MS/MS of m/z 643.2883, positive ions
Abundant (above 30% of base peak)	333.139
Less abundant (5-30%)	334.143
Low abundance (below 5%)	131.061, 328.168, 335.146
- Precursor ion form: [2M+Na]+
- Proposed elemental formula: C16H20F2N2O2
- Name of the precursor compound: N-[1-(2,5-difluorophenyl)propyl]-2-(2-oxopiperidin-1-yl)acetamide
- Structural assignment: CCC(NC(=O)CN1CCCCC1=O)c1cc(F)ccc1F
- MS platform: Bruker timsTOF Pro 2
- Collision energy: 60 eV
- Collision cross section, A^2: 242.7
